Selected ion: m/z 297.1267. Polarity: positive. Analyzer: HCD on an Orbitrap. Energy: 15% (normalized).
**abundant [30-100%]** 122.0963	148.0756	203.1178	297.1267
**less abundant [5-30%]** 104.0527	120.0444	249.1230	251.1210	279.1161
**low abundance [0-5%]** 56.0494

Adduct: [M+H]+
Formula: C14H20N2O3S
Smiles: CCN(C(=O)NC(CCSC)C(=O)O)c1ccccc1
